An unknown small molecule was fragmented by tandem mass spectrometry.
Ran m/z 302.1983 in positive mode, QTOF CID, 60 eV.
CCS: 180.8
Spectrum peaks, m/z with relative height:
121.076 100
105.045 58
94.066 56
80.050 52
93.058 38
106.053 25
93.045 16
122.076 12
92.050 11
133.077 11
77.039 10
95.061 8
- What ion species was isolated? [M+H]+
- Give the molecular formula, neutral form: C16H23N5O
- Inferred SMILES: COCc1nc(C)cc(NCc2c(C3CCC3)cnn2C)n1
